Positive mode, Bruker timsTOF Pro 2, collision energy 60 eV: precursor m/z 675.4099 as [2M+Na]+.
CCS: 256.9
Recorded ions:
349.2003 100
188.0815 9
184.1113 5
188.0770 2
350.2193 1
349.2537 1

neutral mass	326.2107
formula	C19H26N4O
smiles	n1c(NC(=O)N2CCCc3ccccc3CC2)cc(C)n1C(C)C
